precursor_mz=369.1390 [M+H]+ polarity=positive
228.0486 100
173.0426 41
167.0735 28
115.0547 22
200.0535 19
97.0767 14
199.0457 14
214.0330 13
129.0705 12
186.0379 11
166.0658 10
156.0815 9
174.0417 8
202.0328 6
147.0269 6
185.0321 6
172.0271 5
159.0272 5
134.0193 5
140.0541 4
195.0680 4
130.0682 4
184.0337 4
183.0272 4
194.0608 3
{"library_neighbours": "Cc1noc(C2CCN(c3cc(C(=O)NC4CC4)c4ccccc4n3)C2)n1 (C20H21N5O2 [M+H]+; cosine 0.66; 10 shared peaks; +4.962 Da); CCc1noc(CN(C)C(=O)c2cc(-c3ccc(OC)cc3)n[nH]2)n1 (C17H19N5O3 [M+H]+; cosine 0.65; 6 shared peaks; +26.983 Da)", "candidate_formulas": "C16H18F6N2O (-1.7 ppm), C19H20N4O2S (+2.8 ppm), C14H21ClN8S (+5.1 ppm); 102 CHNOPSFCl formulas within 10 ppm", "formula": "C19H20N4O2S", "smiles": "Cc1ncn(C(C)C(=O)Nc2sc(-c3ccccc3)cc2C(N)=O)c1C", "instrument": "Bruker timsTOF Pro 2", "collision_energy": "60 eV", "ccs": "196.6"}
